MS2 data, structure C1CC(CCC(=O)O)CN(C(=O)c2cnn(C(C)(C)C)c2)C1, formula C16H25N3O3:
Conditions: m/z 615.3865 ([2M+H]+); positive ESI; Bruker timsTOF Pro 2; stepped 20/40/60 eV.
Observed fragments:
* (95.0243,0.07) (C4H3N2O+)
* (140.1081,0.08) (C8H14NO+)
* (151.0866,0.11) (C8H11N2O+)
* (252.1486,0.04)
* (308.1976,1.00) (C16H26N3O3+)
